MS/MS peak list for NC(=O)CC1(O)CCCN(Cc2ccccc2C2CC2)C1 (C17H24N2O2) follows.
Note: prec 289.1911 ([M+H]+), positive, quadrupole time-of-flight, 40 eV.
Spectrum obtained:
91.0546 [1.000] (C7H7+); 131.0861 [0.912] (C10H11+); 116.0625 [0.268] (C9H8+); 129.0703 [0.266] (C10H9+); 115.0545 [0.117] (C9H7+);
103.0545 [0.039] (C8H7+); 105.0705 [0.030] (C8H9+); 128.0630 [0.029] (C10H8+)
